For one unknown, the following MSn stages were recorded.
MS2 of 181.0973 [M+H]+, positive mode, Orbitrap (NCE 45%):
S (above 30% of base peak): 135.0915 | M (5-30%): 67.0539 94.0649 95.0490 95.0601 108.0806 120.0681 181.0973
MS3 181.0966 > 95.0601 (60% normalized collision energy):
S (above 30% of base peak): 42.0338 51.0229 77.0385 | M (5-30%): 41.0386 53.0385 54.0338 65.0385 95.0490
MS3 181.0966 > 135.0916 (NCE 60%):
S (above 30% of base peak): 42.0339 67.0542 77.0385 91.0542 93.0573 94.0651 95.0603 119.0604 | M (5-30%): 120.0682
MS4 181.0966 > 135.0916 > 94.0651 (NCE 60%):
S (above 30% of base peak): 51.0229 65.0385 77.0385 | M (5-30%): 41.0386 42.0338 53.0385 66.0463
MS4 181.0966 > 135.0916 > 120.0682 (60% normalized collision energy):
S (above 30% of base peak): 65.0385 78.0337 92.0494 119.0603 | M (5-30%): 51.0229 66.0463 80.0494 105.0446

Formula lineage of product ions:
C9H13N2O2+ -(C4H6O2)-> C5H7N2+
C9H13N2O2+ -(CH2O2)-> C8H11N2+ -(C2H3N)-> C6H8N+
C9H13N2O2+ -(CH2O2)-> C8H11N2+ -(CH3)-> C7H8N2+
Top-ranked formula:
C9H12N2O2
Putative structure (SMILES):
Cn1ncc2c1CC(C(=O)O)CC2
